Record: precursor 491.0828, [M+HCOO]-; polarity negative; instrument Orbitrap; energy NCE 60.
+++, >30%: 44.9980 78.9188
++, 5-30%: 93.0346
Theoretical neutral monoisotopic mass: 446.0841
Elemental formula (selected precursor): C22H24BrN2O6-
Can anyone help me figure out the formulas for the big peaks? 93.0346 C6H5O-, 78.9188 Br-, 44.9980 CHO2-
Formula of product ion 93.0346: C6H5O-
Neutral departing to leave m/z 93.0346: C16H19BrN2O5
Key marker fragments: 78.9188 = bromide
Best-fit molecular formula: C21H23BrN2O4
What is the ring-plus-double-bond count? 11
Functional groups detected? amide; methoxy; carbamate; benzene ring; piperidine; aryl bromide
Which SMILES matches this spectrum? COc1ccc(Br)c(C(=O)NCC2CCN(C(=O)Oc3ccccc3)CC2)c1
